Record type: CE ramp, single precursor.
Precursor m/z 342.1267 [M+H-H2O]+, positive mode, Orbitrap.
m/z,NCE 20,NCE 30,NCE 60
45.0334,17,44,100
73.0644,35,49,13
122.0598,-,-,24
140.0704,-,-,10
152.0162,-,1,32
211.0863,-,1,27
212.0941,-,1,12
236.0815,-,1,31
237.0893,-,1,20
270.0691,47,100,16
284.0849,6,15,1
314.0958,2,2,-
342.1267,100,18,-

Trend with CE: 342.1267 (C18H20N3O2S+) dominant early, 45.0334 (C2H5O+) dominant late.
What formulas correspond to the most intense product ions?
284.0849 C15H14N3OS+; 270.0691 C14H12N3OS+; 152.0162 C7H6NOS+; 122.0598 C7H8NO+; 73.0644 C4H9O+; 45.0334 C2H5O+
What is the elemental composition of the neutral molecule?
C18H21N3O3S
Structural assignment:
COCCCOc1ccnc(C[S+]([O-])c2nc3ccccc3[nH]2)c1C
Compound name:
Rabeprazole
